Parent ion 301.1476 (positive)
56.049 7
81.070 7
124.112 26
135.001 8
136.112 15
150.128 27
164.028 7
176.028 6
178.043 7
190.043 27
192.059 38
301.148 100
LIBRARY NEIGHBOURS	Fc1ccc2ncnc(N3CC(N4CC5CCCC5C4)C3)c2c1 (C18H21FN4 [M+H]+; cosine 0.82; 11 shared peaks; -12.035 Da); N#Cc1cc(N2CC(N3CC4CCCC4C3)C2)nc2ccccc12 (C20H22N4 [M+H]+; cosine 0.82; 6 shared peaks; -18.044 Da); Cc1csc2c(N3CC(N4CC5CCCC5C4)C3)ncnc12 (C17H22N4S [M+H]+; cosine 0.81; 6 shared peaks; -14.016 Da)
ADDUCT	[M+H]+
CANDIDATE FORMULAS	C16H20N4S (-1.8 ppm), C17H26Cl2 (-2.8 ppm), C11H23F2N2O3P (-3.7 ppm), C12H23ClF2N2O2 (-4.3 ppm), C8H19ClF2N8 (+4.7 ppm); 14 CHNOPSFCl formulas within 5 ppm
FORMULA	C16H20N4S
SMILES	c1nc(N2CC(N3CC4CCCC4C3)C2)c2ccsc2n1
INSTRUMENT	Orbitrap ID-X, MSn scans merged into one pseudo-MS2
COLLISION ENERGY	stepped or merged NCE 20/40/45/60
